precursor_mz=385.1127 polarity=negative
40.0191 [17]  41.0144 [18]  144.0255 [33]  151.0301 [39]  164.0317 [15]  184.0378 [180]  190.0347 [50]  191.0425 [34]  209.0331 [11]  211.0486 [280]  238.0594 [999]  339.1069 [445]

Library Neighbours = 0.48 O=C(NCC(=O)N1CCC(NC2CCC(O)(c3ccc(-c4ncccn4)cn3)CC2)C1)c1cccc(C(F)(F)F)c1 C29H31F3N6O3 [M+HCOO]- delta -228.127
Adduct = [M+HCOO]-
Candidate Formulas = C15H15F3N4O2 (-0.6 ppm), C11H21ClN4O6 (-1.4 ppm), C8H15F3N10S (-2.6 ppm), C12H16N6O6 (+4.0 ppm); 39 CHNOPSFCl formulas within 5 ppm
Formula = C15H15F3N4O2
Precursor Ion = C16H16F3N4O4-
Fragments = 339.1069 C15H14F3N4O2-; 238.0594 C11H7F3N3-; 151.0301 C10H3N2-
Neutral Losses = CH2O2 (formic acid from the adduct) to 339.1069
Smiles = CC(CO)NC(=O)Nc1cnc(-c2cccc(C(F)(F)F)c2)cn1
Instrument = Orbitrap ID-X, MSn scans merged into one pseudo-MS2
Collision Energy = merged NCE 15/20/40/60
